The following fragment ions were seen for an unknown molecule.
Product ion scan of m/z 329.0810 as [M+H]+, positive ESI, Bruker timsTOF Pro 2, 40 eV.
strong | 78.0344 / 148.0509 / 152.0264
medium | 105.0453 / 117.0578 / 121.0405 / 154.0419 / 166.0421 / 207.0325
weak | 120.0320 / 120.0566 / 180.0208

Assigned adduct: [M+H]+. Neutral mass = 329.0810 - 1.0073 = 328.0737 Da.
Taking C16H13ClN4O2 from the 92 candidates at 10 ppm (+3.1 ppm error, RDBE 12).
My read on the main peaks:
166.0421 C9H9ClN+, loss of C7H5N3O2
154.0419 C8H9ClN+, loss of C8H5N3O2
152.0264 C8H7ClN+, loss of C8H7N3O2
148.0509 C7H6N3O+, loss of C9H8ClNO
117.0578 C8H7N+, loss of C8H7ClN3O2
Final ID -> O=C(Cn1nc2ccccn2c1=O)N1Cc2cccc(Cl)c2C1 | C16H13ClN4O2
